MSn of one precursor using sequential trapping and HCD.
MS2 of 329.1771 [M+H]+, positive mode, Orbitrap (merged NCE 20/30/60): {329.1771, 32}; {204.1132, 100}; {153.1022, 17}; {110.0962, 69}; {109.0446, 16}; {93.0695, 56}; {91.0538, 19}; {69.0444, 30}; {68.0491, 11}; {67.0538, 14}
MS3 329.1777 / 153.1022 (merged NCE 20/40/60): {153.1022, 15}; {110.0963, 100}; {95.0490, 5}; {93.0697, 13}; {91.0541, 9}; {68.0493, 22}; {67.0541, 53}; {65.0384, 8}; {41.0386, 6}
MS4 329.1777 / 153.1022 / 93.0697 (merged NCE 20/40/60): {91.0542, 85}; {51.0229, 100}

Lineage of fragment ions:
C18H22FN4O+, minus C10H9FN2 gives C8H13N2O+, minus CH4N2O gives C7H9+
Which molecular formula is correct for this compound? C18H21FN4O. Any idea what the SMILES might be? O=C(NCc1ccc(F)cc1)N1C2CCC1CC(n1cccn1)C2.
